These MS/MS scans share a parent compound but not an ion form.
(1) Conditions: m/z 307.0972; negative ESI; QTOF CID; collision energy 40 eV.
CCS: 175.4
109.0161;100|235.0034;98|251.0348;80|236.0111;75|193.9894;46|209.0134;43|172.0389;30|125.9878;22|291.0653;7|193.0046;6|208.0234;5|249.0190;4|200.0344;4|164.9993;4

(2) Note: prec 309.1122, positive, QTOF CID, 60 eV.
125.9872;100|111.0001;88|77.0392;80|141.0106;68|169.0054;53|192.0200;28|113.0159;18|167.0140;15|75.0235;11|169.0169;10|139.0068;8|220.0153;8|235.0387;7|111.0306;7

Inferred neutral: 308.1045 from 307.0972 as [M-H]-; 308.1049 from 309.1122 as [M+H]+
formula: C14H17ClN4O2
fragments: from the [M-H]- precursor, 291.0653 C13H12ClN4O2-, 251.0348 C10H8ClN4O2-, 236.0111 C9H5ClN4O2-, 235.0034 C9H4ClN4O2-, 109.0161 C3HN4O-
name: N-(1-tert-butyl-1H-1,2,4-triazol-5-yl)-4-chloro-3-methoxybenzamide
smiles: COc1cc(C(=O)Nc2ncnn2C(C)(C)C)ccc1Cl
